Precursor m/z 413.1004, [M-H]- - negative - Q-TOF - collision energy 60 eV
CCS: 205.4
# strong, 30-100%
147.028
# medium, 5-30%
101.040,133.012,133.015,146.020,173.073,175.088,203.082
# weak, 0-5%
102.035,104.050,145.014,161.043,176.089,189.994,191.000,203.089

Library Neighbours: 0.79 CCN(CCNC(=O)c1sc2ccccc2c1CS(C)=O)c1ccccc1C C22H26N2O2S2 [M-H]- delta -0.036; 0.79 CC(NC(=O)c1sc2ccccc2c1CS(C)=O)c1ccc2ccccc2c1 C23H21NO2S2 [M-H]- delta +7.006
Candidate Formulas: C21H22N2O3S2 (+1.2 ppm), C10H22ClF3N6O4S (+3.1 ppm), C23H23ClO3S (+4.9 ppm), C25H18O6 (-6.4 ppm), C18H24ClN2O5P (-8.4 ppm); 232 CHNOPSFCl formulas within 10 ppm
Formula: C21H22N2O3S2
Precursor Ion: C21H21N2O3S2-
Fragments: 203.082 C11H11N2O2-, 175.088 C10H11N2O-, 173.073 C10H9N2O-, 147.028 C9H7S-, 146.020 C9H6S-, 133.012 C8H5S-, 104.050 C7H6N-, 101.040 C8H5-
Groups: amide, benzene ring, thiophene
Smiles: CCNC(=O)c1cccc(CNC(=O)c2sc3ccccc3c2CS(C)=O)c1
